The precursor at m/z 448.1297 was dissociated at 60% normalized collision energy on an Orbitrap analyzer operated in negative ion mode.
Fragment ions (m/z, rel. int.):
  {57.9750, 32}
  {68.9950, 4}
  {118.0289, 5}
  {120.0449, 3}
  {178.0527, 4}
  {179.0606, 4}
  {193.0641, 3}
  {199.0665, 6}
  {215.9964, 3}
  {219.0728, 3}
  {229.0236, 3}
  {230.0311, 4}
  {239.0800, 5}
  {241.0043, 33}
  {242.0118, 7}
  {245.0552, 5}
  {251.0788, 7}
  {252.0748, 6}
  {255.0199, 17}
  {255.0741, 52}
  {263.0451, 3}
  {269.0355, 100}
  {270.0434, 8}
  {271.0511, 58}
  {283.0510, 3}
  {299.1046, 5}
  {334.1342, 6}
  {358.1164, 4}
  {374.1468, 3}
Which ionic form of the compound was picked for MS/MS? [M-H]-
Formula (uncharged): C22H22F3N3O2S
Please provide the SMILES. FC(F)(F)c1c(C#N)c(SCC(=O)NCc2ccc(OC)cc2)nc2c1CCCCC2
